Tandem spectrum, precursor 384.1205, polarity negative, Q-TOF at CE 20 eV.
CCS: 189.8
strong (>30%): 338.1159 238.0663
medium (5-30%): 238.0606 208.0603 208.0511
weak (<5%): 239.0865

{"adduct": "[M+HCOO]-", "candidate_formulas": "C11H22F4NO4P (+0.1 ppm), C18H17N3O4 (+1.2 ppm), C15H24ClF2NOS (-3.6 ppm), C17H22ClNO4 (-4.2 ppm), C11H22FN5O2S2 (+7.1 ppm); 61 CHNOPSFCl formulas within 10 ppm", "formula": "C17H22ClNO4", "neutral_losses": "CH2O2 (formic acid from the adduct) to 338.1159", "smiles": "CC(NC(=O)CC1(O)CCOCC1)c1cc(Cl)cc2c1OCC2"}
